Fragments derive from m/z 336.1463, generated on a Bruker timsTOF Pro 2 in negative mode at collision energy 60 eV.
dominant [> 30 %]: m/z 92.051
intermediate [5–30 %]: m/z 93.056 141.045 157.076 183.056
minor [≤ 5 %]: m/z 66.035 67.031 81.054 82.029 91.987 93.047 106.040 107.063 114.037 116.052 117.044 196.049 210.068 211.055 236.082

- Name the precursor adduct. [M-H]-
- Predicted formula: C18H19N5O2
- Proposed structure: Cc1c(C(=O)NC2CC(O)C2n2cccn2)cnn1-c1ccccc1
